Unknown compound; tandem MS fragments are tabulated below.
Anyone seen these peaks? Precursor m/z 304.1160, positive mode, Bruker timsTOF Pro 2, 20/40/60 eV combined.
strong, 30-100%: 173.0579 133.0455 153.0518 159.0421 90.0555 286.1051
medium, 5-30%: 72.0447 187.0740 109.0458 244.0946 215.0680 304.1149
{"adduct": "[M+H]+", "neutral_mass": "303.1082", "precursor_ion": "C14H17F3NO3+", "fragments": "173.0579 C9H8F3+, 159.0421 C8H6F3+, 90.0555 C3H8NO2+", "formula": "C14H16F3NO3", "rdbe": "6", "groups": "carboxylic acid; amide; benzene ring; trifluoromethyl", "smiles": "CC(CC(=O)NCCC(=O)O)c1ccc(C(F)(F)F)cc1"}
